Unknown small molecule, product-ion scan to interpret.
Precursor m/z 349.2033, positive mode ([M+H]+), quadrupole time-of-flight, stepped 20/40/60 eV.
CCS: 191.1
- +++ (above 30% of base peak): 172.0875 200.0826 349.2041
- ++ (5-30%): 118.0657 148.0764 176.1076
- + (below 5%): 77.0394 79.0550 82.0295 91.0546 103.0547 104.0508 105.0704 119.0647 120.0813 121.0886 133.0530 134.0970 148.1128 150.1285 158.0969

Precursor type [M+H]+; M(neutral) = 349.2033 - 1.0073 = 348.1960 Da.
32 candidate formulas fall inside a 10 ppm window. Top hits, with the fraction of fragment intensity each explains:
C18H25FN4O2 -0.4 ppm, 96%
C9H27F2N8O2P -0.7 ppm, 48%
C21H24N4O +2.9 ppm, 94%
C11H22F2N10O +4.1 ppm, 62%
C18H28N4OS -6.8 ppm, 95%
Result: C21H24N4O (+2.9 ppm, RDBE 12). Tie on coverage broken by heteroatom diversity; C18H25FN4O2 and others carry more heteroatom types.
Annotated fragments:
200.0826 C11H10N3O+, loss of C10H15N
176.1076 C11H14NO+, loss of C10H11N3
172.0875 C10H10N3+, loss of C11H15NO
148.0764 C9H10NO+, loss of C12H15N3
118.0657 C8H8N+, loss of C13H17N3O
Portions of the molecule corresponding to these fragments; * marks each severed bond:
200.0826 *C(=O)Cc1nnc(-c2ccccc2)n1C
176.1076 *C(=O)N(CC)c1cc(C)ccc1C
172.0875 *Cc1nnc(-c2ccccc2)n1C
148.0764 *C(=O)N(*)c1cc(C)ccc1C
Our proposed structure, CCN(C(=O)Cc1nnc(-c2ccccc2)n1C)c1cc(C)ccc1C, matches the formula C21H24N4O.
